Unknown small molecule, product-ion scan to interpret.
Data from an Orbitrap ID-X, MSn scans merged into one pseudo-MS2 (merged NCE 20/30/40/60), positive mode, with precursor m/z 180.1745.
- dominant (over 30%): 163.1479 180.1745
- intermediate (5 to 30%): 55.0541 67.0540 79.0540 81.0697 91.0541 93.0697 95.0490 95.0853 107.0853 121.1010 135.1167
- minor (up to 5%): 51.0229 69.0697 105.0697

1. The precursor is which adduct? [M+H]+
2. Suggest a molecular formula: C12H21N
3. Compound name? rimantadine
4. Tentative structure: CC(N)C12CC3CC(CC(C3)C1)C2
